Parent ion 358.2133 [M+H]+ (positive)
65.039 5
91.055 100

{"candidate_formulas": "C17H28FN3O4 (-1.0 ppm), C20H27N3O3 (+2.2 ppm), C17H34ClF2NS (-2.3 ppm), C19H32ClNO3 (-2.9 ppm), C18H24FN7 (-4.8 ppm); 41 CHNOPSFCl formulas within 10 ppm", "formula": "C20H27N3O3", "smiles": "CC(C)n1cc(C2CN(C(=O)COCc3ccccc3)CC2CO)cn1", "instrument": "Bruker timsTOF Pro 2", "collision_energy": "60 eV", "ccs": "192.2"}
